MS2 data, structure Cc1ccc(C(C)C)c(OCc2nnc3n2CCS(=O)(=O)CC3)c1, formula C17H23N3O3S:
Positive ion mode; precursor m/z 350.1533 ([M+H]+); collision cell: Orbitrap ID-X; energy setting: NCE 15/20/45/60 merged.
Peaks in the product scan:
54.034 4
77.005 4 C2H5OS+
95.060 4
96.055 4 C4H6N3+
97.063 3 C4H7N3+
110.071 3 C5H8N3+
121.064 3 C8H9O+
122.071 8 C6H8N3+
124.050 10 C5H6N3O+
126.066 4 C5H8N3O+
136.087 100 C7H10N3+
137.094 3 C7H11N3+
200.049 5 C7H10N3O2S+
201.057 9 C7H11N3O2S+
308.107 4 C14H18N3O3S+
350.153 86 C17H24N3O3S+
